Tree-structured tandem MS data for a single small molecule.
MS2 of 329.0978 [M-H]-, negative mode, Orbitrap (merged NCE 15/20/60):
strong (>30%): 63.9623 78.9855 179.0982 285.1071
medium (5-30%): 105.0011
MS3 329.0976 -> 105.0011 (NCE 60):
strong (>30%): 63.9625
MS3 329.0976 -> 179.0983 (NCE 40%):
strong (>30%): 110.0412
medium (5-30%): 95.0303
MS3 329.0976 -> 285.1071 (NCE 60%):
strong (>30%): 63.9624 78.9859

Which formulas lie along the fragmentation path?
C14H18FN2O4S- -(C11H13FN2O2)-> C3H5O2S-
C14H18FN2O4S- -(C4H6O4S)-> C10H12FN2-
C14H18FN2O4S- -(CO2)-> C13H18FN2O2S-
Write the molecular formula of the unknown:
C14H19FN2O4S
Proposed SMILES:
O=C(O)CS(=O)(=O)CCN1CCN(c2ccc(F)cc2)CC1
